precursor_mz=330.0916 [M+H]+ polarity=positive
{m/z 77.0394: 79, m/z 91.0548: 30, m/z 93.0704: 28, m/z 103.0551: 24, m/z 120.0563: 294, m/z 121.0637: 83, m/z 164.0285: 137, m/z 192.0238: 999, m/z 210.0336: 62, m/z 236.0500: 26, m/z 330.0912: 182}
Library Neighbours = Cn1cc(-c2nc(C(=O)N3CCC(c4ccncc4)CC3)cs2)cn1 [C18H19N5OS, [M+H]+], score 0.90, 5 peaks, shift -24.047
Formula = C16H15N3O3S
Fragments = 192.0238 C8H6N3OS+, 164.0285 C7H6N3S+, 121.0637 C8H9O+
Smiles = Cn1cc(-c2nc(C(=O)OCCOc3ccccc3)cs2)cn1
Instrument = Bruker timsTOF Pro 2
Collision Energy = 20/40/60 eV combined
Ccs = 171.7
